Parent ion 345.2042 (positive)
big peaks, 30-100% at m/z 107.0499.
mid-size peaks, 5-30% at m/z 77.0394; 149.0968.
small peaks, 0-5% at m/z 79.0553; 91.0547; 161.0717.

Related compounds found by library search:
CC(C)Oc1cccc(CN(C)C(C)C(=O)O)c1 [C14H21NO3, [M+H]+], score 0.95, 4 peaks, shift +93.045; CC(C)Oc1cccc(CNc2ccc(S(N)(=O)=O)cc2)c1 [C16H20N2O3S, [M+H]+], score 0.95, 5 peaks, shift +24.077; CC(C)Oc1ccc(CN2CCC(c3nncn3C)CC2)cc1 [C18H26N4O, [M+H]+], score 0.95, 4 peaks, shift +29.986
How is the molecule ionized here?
[M+H]+
Calculate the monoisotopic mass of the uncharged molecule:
344.1961
MolecularFormula:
C17H24N6O2
Formula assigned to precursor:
C17H25N6O2+
Peak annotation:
149.0968 C10H13O+; 107.0499 C7H7O+; 79.0553 C6H7+; 77.0394 C6H5+
How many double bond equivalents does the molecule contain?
9
What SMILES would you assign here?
CC(C)Oc1cccc(CN2CCN(C(=O)Cn3cnnn3)CC2)c1
Instrument:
Bruker timsTOF Pro 2
Collision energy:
40 eV
Collision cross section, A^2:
184.2
